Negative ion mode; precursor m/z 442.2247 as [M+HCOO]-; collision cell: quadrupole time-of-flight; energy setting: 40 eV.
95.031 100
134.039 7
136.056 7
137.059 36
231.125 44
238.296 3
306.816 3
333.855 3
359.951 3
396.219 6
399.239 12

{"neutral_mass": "397.2278", "formula": "C22H28FN5O", "precursor_ion": "C23H29FN5O3-", "neutral_losses": "CH2O2 (formic acid from the adduct) to 396.219", "smiles": "Cc1nc(C)cc(N2CCC(NC(=O)N3CCCC3c3cccc(F)c3)CC2)n1"}
